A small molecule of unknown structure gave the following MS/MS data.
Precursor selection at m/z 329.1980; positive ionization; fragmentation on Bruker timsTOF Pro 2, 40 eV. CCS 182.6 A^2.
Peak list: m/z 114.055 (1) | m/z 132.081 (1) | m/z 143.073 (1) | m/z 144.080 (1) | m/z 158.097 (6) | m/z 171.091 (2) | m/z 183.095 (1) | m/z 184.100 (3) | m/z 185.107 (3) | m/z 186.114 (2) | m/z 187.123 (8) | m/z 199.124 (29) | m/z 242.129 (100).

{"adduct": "[M+H]+", "fragments": "242.129 C14H16N3O+, 199.124 C13H15N2+, 187.123 C12H15N2+", "neutral_losses": "C4H9NO (morpholine) to 242.129", "formula": "C18H24N4O2", "rdbe": "9", "groups": "urea; benzene ring; morpholine; pyrazole", "smiles": "Cc1ccccc1-n1nc(C)c(CNC(=O)N2CCOCC2)c1C"}
